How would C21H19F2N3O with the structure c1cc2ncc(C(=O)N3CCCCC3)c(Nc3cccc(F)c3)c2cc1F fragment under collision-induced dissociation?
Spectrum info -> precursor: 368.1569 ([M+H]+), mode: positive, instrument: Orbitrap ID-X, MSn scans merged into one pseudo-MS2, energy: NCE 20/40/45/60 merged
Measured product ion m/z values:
30-100%: 86.096 [C5H12N+], 283.068 [C16H9F2N2O+], 368.157 [C21H20F2N3O+]
5-30%: 180.046, 208.056, 235.067 [C15H8FN2+]
0-5%: 134.040, 146.040 [C9H5FN+], 234.059 [C15H7FN2+], 254.065 [C15H8F2N2+], 255.073 [C15H9F2N2+], 265.057 [C16H7F2N2+]
